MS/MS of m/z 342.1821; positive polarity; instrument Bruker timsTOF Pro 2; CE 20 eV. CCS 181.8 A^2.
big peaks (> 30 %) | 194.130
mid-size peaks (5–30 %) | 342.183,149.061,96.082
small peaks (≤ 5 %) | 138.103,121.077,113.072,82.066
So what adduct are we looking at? [M+H]+. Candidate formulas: C16H30ClF2NS (-2.1 ppm), C19H23N3O3 (+2.6 ppm), C14H21F2N7O (-8.0 ppm), C9H27N9OS2 (-9.3 ppm); 41 CHNOPSFCl formulas within 10 ppm. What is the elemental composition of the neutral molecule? C19H23N3O3. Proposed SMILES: N1(C(=O)c2cccc(CC)c2O)CCC2CCC21c1nnc(CC)o1.
